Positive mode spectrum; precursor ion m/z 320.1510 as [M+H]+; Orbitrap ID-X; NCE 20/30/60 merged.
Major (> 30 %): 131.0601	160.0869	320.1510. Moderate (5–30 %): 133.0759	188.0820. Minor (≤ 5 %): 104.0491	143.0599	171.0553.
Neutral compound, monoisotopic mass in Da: 319.1433. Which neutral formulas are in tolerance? C18H17N5O (+1.3 ppm), C11H23F2NO7 (-1.7 ppm), C12H24F3NO3S (+2.6 ppm); 16 CHNOPSFCl formulas within 5 ppm. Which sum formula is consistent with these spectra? C18H17N5O. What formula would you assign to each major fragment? 188.0820 C10H10N3O+, 160.0869 C9H10N3+, 133.0759 C8H9N2+, 131.0601 C8H7N2+. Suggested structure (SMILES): Cc1nc2ccccc2n1Cc1nc2ccccc2n1CC(N)=O.
